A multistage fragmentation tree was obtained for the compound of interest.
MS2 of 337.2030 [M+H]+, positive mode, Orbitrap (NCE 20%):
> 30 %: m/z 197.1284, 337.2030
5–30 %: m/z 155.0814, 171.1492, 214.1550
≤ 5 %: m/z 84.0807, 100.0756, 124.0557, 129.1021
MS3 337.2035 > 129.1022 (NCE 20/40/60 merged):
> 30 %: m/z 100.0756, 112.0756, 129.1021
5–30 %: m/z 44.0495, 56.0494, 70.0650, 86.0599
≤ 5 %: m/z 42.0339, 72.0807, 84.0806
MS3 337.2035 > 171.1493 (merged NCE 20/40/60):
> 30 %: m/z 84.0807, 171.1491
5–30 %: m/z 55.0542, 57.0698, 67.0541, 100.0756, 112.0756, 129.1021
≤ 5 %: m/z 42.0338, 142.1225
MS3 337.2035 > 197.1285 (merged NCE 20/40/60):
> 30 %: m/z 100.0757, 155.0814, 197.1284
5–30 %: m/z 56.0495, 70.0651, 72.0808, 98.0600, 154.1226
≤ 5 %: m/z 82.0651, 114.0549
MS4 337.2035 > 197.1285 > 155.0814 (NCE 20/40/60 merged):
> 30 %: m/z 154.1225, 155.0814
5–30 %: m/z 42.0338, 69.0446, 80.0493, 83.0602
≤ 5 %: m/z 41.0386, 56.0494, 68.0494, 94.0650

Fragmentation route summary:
C17H26FN4O2+ -(C11H13FN2O)-> C6H13N2O+
C17H26FN4O2+ -(C8H7FN2O)-> C9H19N2O+
C17H26FN4O2+ -(C7H9FN2)-> C10H17N2O2+ -(C3H6)-> C7H11N2O2+
Question: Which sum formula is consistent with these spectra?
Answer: C17H25FN4O2
Question: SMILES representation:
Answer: C(=O)(NC(C)c1cncc(F)c1)N1CC(C)C(N2CCOCC2)C1
